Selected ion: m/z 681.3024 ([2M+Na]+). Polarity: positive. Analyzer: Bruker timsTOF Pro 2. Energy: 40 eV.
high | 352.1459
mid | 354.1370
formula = C18H23N3OS
precursor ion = C36H46N6NaO2S2+
fragments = 352.1459 C18H23N3NaOS+
